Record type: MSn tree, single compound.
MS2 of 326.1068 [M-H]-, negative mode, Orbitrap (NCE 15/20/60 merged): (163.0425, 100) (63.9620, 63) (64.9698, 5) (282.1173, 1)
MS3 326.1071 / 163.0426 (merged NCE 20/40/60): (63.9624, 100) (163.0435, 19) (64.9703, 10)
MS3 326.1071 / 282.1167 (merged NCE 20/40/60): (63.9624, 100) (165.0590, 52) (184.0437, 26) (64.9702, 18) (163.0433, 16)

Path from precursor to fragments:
C15H20NO5S-, minus C9H9NO2 gives C6H11O3S-
C15H20NO5S-, minus CO2 gives C14H20NO3S-
Top-ranked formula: C15H21NO5S
Molecular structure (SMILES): Cc1cccc(C(NS(=O)(=O)CC2CCCCO2)C(=O)O)c1
